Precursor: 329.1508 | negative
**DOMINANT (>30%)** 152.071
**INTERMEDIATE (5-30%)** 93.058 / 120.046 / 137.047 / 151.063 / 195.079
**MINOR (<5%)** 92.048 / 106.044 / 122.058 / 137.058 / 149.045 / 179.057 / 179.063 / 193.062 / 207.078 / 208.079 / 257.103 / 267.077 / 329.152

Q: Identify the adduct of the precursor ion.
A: [M-H]-
Q: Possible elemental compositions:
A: C18H22N2O4 (+0.4 ppm), C8H24Cl2N10 (+5.5 ppm), C11H27N2O7P (+7.5 ppm), C13H28FO6P (-8.1 ppm), C13H28F2N2OS2 (-9.2 ppm); 49 CHNOPSFCl formulas within 10 ppm
Q: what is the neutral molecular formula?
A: C18H22N2O4
Q: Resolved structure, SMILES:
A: COC(=O)c1[nH]c(C)c(C(=O)NCCc2ccccc2OC)c1C
Q: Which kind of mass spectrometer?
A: Bruker timsTOF Pro 2
Q: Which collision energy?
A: 40 eV
Q: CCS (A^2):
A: 181.5
